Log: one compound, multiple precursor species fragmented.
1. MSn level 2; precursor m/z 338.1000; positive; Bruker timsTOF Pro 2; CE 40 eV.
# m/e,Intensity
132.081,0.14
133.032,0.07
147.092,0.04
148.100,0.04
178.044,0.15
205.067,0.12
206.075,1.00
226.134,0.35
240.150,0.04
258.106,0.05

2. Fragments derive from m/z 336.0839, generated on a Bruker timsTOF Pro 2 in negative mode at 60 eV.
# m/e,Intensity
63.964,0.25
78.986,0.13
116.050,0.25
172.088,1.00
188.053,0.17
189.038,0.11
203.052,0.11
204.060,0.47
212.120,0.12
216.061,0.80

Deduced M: 337.0927 from 338.1000 as [M+H]+; 337.0912 from 336.0839 as [M-H]-.
1. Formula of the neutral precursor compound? C15H19N3O2S2
2. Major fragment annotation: from the [M+H]+ precursor, 258.106 C14H16N3S+, 206.075 C10H12N3S+, 178.044 C8H8N3S+, 133.032 C5H9O2S+
3. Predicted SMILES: CCc1ccc(-c2nnc(SCC3(C)CS(=O)(=O)C3)[nH]2)cc1
4. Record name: 3-({[5-(4-ethylphenyl)-4H-1,2,4-triazol-3-yl]sulfanyl}methyl)-3-methyl-1lambda6-thietane-1,1-dione
